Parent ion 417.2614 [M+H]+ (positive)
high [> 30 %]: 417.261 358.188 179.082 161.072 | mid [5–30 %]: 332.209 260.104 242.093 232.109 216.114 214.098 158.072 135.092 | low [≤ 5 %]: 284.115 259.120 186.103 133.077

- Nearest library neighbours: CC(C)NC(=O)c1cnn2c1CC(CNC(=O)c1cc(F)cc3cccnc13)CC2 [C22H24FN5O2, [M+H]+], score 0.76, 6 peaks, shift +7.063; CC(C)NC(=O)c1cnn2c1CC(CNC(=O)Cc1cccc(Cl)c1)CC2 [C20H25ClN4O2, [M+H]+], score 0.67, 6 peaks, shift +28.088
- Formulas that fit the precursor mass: C21H32N6O3 (+1.3 ppm), C21H32F4N4 (-5.3 ppm), C15H37ClN6O5 (+6.6 ppm), C20H39F3O3S (-7.4 ppm); 67 CHNOPSFCl formulas within 10 ppm
- Empirical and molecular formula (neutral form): C21H32N6O3
- Peak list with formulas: 358.188 C18H24N5O3+, 242.093 C13H12N3O2+, 214.098 C12H12N3O+, 179.082 C9H11N2O2+, 161.072 C9H9N2O+
- Which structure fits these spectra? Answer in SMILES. C(Cc1nc(C(C)(C)C)no1)C(=O)NCC1CCn2ncc(C(=O)NC(C)C)c2C1
- Instrument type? Bruker timsTOF Pro 2
- Energy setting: stepped 20/40/60 eV
- Collision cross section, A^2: 200.1
